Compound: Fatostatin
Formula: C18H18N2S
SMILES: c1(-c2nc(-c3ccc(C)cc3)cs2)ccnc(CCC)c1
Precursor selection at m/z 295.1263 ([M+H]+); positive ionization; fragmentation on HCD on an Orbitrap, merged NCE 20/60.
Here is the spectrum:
295.1268 999 C18H19N2S+
266.0877 648 C16H14N2S+
148.0340 136
147.0262 50
265.0800 43 C16H13N2S+
279.0958 25 C17H15N2S+
